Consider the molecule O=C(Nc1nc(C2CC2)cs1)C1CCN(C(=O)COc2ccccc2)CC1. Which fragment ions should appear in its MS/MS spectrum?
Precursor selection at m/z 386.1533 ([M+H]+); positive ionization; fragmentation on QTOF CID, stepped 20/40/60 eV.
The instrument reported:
# BIG PEAKS (30-100%)
141.0486 [C6H9N2S+]	386.1536 [C20H24N3O3S+]
# MID-SIZE PEAKS (5-30%)
77.0385 [C6H5+]	82.0651 [C5H8N+]	96.0808 [C6H10N+]	107.0493 [C7H7O+]	113.0170 [C4H5N2S+]	218.1181 [C13H16NO2+]
CCS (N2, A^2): 182.9
